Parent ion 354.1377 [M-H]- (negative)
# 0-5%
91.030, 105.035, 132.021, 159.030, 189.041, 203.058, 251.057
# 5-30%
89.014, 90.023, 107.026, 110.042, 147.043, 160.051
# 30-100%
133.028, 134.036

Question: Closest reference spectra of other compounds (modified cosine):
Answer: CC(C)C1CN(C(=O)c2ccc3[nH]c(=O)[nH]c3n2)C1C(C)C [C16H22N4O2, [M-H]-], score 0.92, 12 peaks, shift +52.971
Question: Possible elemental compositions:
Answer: C12H26ClN5O3S (+1.4 ppm), C18H18FN5O2 (+1.5 ppm), C20H21NO5 (+8.5 ppm); 58 CHNOPSFCl formulas within 10 ppm
Question: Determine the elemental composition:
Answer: C18H18FN5O2
Question: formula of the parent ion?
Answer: C18H17FN5O2-
Question: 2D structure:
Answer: c1cccc(N2CCN(C(=O)c3ccc4[nH]c(=O)[nH]c4n3)CC2C)c1F
Question: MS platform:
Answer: Bruker timsTOF Pro 2
Question: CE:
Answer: 60 eV
Question: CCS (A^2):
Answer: 190.2
